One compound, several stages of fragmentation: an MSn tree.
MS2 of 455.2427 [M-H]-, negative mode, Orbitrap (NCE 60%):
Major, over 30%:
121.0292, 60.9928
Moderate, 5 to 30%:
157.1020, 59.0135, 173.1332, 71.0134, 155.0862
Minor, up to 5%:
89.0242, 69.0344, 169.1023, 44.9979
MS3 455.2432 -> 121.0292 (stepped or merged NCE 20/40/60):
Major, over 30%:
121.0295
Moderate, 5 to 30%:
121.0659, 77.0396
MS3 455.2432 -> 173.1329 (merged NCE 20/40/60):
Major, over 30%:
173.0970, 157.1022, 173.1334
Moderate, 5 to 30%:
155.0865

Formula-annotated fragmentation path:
C27H35O6- -(C20H30O4)-> C7H5O2-
C27H35O6- -(C14H18O6)-> C13H17-
1. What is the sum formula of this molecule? C27H36O6
2. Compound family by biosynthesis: Terpenoids > Diterpenoids > Labdane diterpenoids
3. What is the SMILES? C=C1C(O)C(OC(=O)c2ccccc2)C2C(C)(C(=O)O)CCCC2(C)C1CCC(C)=CCO
